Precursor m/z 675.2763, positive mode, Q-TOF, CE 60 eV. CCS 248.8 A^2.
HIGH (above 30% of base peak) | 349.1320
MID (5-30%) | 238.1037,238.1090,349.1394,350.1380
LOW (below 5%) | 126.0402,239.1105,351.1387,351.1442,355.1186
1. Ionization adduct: [2M+Na]+
2. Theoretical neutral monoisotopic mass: 326.1431
3. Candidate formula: C19H19FN2O2
4. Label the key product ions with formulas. 349.1320 C19H19FN2NaO2+
5. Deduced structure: CC(CC#N)N(C)C(=O)c1cccc(COc2cccc(F)c2)c1
